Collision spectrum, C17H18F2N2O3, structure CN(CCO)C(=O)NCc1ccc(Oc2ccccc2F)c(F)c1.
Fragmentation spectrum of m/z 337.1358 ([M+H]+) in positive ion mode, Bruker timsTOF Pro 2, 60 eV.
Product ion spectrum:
> 30 %: m/z 95.0302 170.0537 191.0677 [C12H9F2+] 219.0626 [C13H9F2O+]
5–30 %: m/z 75.0242 102.0560 [C4H8NO2+] 125.0404 145.0459 151.0363 151.0550 164.0440 165.0518 169.0456 189.0513 [C12H7F2+] 190.0593 [C12H8F2+] 199.0561
